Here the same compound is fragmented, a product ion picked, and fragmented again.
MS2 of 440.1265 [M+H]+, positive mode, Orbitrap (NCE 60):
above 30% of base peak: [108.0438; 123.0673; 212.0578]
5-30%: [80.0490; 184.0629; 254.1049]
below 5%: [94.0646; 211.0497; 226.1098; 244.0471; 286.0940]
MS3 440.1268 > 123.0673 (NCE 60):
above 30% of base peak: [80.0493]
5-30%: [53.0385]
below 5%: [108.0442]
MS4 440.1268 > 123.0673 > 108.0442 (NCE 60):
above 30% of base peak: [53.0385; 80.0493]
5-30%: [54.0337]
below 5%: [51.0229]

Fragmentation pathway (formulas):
C22H22N3O5S+ -(C15H13N2O4S)-> C7H9NO+ -(CH3)-> C6H6NO+
{"formula": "C22H21N3O5S", "smiles": "CCCN1C(=O)c2cc(S(=O)(=O)Nc3ccccc3OC)ccc2Oc2cccnc21", "name": "N-(2-methoxyphenyl)-10-oxo-11-propyl-10,11-dihydropyrido[3,2-b][1,4]benzoxazepine-8-sulfonamide"}
